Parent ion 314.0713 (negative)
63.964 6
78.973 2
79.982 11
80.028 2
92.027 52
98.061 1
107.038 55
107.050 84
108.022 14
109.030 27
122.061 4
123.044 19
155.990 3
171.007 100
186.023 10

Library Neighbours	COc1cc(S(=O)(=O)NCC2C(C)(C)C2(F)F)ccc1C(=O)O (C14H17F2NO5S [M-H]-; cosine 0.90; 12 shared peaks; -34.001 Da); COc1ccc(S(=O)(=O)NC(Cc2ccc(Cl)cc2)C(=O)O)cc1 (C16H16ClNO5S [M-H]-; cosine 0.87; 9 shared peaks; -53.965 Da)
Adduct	[M-H]-
Formula	C13H17NO6S
Fragments	107.050 C7H7O-, 107.038 C6H5NO-, 92.027 C6H4O-
Groups	carboxylic acid; methoxy; sulfonamide; benzene ring; pyrrolidine
Smiles	COc1cccc(S(=O)(=O)N2CCC(OC)(C(=O)O)C2)c1
Name	3-methoxy-1-(3-methoxybenzenesulfonyl)pyrrolidine-3-carboxylic acid
Instrument	Bruker timsTOF Pro 2
Collision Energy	60 eV
Ccs	164.5
